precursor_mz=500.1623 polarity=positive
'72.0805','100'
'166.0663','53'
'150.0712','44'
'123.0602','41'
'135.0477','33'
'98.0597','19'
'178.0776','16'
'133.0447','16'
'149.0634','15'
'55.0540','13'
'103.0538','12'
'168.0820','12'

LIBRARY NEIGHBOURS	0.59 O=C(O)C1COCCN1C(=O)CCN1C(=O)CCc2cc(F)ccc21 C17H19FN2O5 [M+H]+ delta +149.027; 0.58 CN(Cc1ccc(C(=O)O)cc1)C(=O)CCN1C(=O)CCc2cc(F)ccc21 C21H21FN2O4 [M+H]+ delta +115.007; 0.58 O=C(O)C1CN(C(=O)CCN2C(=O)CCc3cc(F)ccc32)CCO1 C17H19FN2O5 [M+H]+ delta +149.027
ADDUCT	[M+H]+
FORMULA	C23H25F4N3O3S
FRAGMENTS	150.0712 C9H9FN+; 133.0447 C9H6F+; 123.0602 C8H8F+; 103.0538 C8H7+; 98.0597 C5H8NO+; 72.0805 C4H10N+; 55.0540 C4H7+
CLASS	Carboxylic acids and derivatives / Amino acids, peptides, and analogues
SMILES	FC(F)(F)c1cccc(CC(NS(=O)(=O)c2cc(F)c3c(c2)CCNC3)C(=O)N2CCCC2)c1
NAME	PFI-2
INSTRUMENT	Orbitrap ID-X
COLLISION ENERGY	NCE 60
